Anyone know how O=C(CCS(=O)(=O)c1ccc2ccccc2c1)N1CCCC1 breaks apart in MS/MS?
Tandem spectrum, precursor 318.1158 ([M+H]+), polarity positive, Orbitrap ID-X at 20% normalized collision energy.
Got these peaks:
126.0911/100[C7H12NO+]  318.1153/83[C17H20NO3S+]  72.0806/21[C4H10N+]  175.0211/20[C10H7OS+]  247.0422/5[C13H11O3S+]
